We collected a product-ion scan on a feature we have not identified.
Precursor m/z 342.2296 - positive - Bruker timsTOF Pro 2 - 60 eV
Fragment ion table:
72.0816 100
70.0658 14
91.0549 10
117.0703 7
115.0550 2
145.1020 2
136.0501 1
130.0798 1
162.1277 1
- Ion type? [M+H]+
- Which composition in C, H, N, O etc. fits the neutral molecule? C19H27N5O
- Structure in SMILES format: CN(C)CCn1ccc(NC(=O)N2CCC(Cc3ccccc3)C2)n1
- Name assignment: 3-benzyl-N-{1-[2-(dimethylamino)ethyl]-1H-pyrazol-3-yl}pyrrolidine-1-carboxamide
